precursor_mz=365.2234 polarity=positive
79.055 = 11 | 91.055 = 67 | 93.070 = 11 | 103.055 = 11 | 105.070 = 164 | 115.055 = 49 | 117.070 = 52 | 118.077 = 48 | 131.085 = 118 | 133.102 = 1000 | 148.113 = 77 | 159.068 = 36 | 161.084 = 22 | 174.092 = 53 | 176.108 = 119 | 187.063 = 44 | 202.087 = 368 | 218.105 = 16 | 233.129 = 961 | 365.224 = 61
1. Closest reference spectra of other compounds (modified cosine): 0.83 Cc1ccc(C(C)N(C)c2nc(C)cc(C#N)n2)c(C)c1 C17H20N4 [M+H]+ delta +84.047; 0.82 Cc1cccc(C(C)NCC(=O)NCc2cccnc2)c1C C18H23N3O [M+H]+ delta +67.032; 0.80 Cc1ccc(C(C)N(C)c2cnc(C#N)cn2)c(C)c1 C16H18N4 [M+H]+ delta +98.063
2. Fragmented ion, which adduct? [M+H]+
3. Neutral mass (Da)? 364.2151
4. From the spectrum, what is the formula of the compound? C23H28N2O2
5. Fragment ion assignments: 233.129 C13H17N2O2+; 202.087 C12H12NO2+; 176.108 C11H14NO+; 133.102 C10H13+; 105.070 C8H9+
6. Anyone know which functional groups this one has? amide, lactam, benzene ring
7. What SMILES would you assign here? Cc1ccc(C)c(C(C)N(C)C(=O)c2ccc3c(c2)C(C)(C)C(=O)N3C)c1
8. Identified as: N-[1-(2,5-dimethylphenyl)ethyl]-N,1,3,3-tetramethyl-2-oxo-2,3-dihydro-1H-indole-5-carboxamide
9. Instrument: Bruker timsTOF Pro 2
10. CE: 20/40/60 eV combined
11. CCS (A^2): 195.8
